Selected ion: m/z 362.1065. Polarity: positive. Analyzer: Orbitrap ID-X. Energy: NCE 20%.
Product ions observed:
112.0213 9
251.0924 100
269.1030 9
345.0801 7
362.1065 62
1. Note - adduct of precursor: [M+H]+
2. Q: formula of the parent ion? C19H16N5OS+
3. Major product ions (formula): 345.0801 C19H13N4OS+, 251.0924 C14H11N4O+, 112.0213 C5H6NS+
4. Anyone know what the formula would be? C19H15N5OS
5. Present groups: lactam, benzene ring, pyridine, thiophene, pyrazole
6. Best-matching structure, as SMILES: Cc1nn(-c2ccccc2)c2nc3c(cc12)C(=O)NC(c1cccs1)N3
